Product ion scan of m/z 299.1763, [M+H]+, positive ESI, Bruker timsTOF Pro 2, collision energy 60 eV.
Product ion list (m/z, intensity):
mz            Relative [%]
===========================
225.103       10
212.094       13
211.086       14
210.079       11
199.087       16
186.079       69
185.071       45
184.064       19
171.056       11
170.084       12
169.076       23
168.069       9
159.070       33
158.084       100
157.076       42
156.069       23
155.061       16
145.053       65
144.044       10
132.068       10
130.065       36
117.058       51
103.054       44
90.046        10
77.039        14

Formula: C18H22N2O2
Smiles: COc1cccc2c(N3CCOC(C4CCC4)C3)nccc12
